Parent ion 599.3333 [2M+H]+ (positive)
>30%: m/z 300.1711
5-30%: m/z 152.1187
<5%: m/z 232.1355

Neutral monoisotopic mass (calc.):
299.1634
Which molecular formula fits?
C17H21N3O2
Note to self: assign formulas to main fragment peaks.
300.1711 C17H22N3O2+; 232.1355 C14H18NO2+; 152.1187 C8H14N3+
Substructure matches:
amide; phenol; benzene ring; piperidine; imidazole
Best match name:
5-ethyl-2-[4-(1H-imidazol-1-yl)piperidine-1-carbonyl]phenol
Assigned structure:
CCc1ccc(C(=O)N2CCC(n3ccnc3)CC2)c(O)c1
Which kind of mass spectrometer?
Bruker timsTOF Pro 2
Energy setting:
40 eV
